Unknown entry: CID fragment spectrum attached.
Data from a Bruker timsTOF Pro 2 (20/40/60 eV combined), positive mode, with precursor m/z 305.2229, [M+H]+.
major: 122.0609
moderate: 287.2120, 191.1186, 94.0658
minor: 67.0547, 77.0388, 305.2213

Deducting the [M+H]+ adduct from the precursor gives 305.2229 - 1.0073 = 304.2156 Da.
Candidates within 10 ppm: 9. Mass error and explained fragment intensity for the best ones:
C11H28N8S -0.5 ppm, 78%
C18H28N2O2 +1.8 ppm, 100%
C13H29ClN6 +4.6 ppm, 84%
In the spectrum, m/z 287.2120 is attributed to C18H27N2O+ from C18H28N2O2, which C13H29ClN6 cannot reproduce.
Chosen: C18H28N2O2. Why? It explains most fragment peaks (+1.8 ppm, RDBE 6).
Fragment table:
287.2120 C18H27N2O+, loss of water (H2O)
191.1186 C11H15N2O+, loss of C7H14O
122.0609 C7H8NO+, loss of C11H21NO
94.0658 C6H8N+, loss of C12H21NO2
Substructure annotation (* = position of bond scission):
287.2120 *C1(C)CCCCC1C1CCCN1C(=O)c1ccc(C)n1C
191.1186 *C1CCCN1C(=O)c1ccc(C)n1C
122.0609 *C(=O)c1ccc(C)n1C
94.0658 *c1ccc(C)n1C
We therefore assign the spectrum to Cc1ccc(C(=O)N2CCCC2C2CCCCC2(C)O)n1C, a compound of formula C18H28N2O2.
